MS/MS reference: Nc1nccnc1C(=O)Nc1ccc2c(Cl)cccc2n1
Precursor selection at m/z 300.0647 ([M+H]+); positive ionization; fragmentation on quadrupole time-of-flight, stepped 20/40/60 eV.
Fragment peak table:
over 30%: 300.065 [C14H11ClN5O+]	179.038 [C9H8ClN2+]	162.011 [C9H5ClN+]	94.040 [C4H4N3+]
5 to 30%: 122.035 [C5H4N3O+]	67.030
up to 5%: 282.055 [C14H9ClN5+]	205.017 [C10H6ClN2O+]	127.042 [C9H5N+]	126.034 [C9H4N+]
CCS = 163.9
